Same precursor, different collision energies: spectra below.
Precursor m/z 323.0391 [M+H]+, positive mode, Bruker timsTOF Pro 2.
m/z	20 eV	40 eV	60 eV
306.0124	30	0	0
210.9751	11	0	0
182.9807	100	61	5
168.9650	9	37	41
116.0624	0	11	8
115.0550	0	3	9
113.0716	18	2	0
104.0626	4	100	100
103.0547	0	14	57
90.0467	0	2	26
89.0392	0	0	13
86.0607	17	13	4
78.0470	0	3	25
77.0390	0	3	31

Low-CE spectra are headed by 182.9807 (C8H8Br+); high-CE spectra are headed by 104.0626 (C8H8+).
Question: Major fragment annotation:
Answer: 306.0124 C14H13BrNO2+, 210.9751 C9H8BrO+, 182.9807 C8H8Br+, 168.9650 C7H6Br+, 116.0624 C9H8+, 113.0716 C5H9N2O+, 104.0626 C8H8+, 103.0547 C8H7+
Question: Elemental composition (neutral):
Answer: C14H15BrN2O2
Question: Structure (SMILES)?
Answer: O=C(CCc1ccccc1Br)Nc1cnoc1CC
